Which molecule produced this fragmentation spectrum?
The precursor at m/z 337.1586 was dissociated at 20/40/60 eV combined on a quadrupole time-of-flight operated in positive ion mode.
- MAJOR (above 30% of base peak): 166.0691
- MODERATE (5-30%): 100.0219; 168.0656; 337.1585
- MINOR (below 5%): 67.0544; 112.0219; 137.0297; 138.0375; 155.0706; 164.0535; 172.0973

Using [M+H]+, the arithmetic 337.1586 - 1.0073 gives 336.1513 Da for M.
Elemental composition C17H24N2O3S (+1.7 ppm, RDBE 7), picked from 50 formulas within 10 ppm.
Major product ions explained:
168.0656 C8H10NO3+, loss of C9H15NS
166.0691 C9H12NS+, loss of C8H13NO3
138.0375 C7H8NS+, loss of C10H17NO3
112.0219 C5H6NS+, loss of C12H19NO3
100.0219 C4H6NS+, loss of C13H19NO3
Rough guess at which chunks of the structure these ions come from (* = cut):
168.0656 *NC(=O)C1CCCC1C(=O)OC
166.0691 *C1(c2nc(C)cs2)CCCC1
100.0219 *c1nc(C)cs1
The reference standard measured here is methyl 2-{[1-(4-methyl-1,3-thiazol-2-yl)cyclopentyl]carbamoyl}cyclopentane-1-carboxylate, C17H24N2O3S, COC(=O)C1CCCC1C(=O)NC1(c2nc(C)cs2)CCCC1.
